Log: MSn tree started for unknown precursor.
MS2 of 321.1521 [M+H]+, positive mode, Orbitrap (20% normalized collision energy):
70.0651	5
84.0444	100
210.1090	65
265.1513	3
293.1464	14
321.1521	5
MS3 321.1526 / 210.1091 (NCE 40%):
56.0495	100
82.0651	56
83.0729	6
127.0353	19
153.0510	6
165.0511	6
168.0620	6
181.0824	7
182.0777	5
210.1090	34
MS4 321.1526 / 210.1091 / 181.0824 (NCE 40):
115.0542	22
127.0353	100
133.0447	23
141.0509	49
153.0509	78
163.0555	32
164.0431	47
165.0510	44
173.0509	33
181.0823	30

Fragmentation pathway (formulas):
C16H19F2N4O+, minus C4H5N3O gives C12H14F2N+, minus CH3N gives C11H11F2+
{"formula": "C16H18F2N4O", "smiles": "Cn1cc(C(=O)N2CCC(Cc3ccc(F)c(F)c3)CC2)nn1"}
